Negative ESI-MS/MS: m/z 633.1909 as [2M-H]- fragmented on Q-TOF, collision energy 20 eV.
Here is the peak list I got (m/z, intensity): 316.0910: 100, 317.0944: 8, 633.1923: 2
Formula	C13H14F3N3O3
Precursor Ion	C26H27F6N6O6-
Fragments	316.0910 C13H13F3N3O3-
